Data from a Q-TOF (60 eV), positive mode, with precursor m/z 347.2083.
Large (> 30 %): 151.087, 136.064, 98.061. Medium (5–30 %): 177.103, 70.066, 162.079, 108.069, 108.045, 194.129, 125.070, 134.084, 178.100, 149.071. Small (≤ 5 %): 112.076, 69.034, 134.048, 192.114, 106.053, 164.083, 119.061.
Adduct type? [M+H]+
Formulas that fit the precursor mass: C11H26N10OS (-0.4 ppm), C18H26N4O3 (+1.5 ppm), C16H28F2N4S (+2.2 ppm); 28 CHNOPSFCl formulas within 10 ppm
Which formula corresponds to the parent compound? C18H26N4O3
Which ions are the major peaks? 177.103 C10H13N2O+, 162.079 C9H10N2O+, 151.087 C8H11N2O+, 136.064 C7H8N2O+, 108.069 C6H8N2+, 108.045 C6H6NO+, 98.061 C5H8NO+, 70.066 C4H8N+
Q: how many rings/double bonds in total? 8
Enter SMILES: N1(c2ccc(OC)cn2)CCN(C(=O)C2CCN(C(=O)CC)C2)CC1
